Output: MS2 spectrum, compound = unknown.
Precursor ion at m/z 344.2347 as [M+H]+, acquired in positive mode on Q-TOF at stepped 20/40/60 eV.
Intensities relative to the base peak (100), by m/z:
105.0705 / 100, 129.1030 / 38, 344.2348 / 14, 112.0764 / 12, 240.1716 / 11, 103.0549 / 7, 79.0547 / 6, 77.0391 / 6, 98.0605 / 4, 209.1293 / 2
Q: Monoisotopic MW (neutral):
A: 343.2260
Q: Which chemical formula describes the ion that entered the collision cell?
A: C20H30N3O2+
Q: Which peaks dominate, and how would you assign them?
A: 129.1030 C6H13N2O+; 112.0764 C6H10NO+; 105.0705 C8H9+
Q: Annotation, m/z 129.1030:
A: C6H13N2O+
Q: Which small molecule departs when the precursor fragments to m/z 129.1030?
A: C14H17NO
Q: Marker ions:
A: 77.0391 = phenyl
Q: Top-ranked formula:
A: C20H29N3O2
Q: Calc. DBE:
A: 8
Q: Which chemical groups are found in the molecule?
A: lactam; urea; benzene ring
Q: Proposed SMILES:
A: CC(c1ccccc1)N(CC1CCC1)C(=O)NC1CCC(=O)N(C)C1
Q: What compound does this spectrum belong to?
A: 1-(cyclobutylmethyl)-3-(1-methyl-6-oxopiperidin-3-yl)-1-(1-phenylethyl)urea
